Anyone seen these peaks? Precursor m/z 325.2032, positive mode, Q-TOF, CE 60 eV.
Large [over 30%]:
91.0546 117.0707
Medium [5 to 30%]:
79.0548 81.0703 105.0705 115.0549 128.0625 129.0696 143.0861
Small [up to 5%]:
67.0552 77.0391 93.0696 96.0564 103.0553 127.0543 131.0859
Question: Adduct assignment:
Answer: [M+H]+
Question: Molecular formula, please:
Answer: C19H24N4O
Question: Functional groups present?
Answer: amide; benzene ring
Question: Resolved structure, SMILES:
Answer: c1cccc(CC2(C(=O)NC(C)c3nc[nH]n3)CC3CCC2C3)c1
